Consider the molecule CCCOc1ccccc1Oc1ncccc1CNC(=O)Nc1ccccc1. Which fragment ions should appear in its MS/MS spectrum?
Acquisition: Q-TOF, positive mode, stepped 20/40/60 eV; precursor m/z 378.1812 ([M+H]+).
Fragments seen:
200.0714 999
285.1237 365
378.1823 265
242.1184 210
172.0765 193
154.0660 188
183.0477 166
184.0766 101
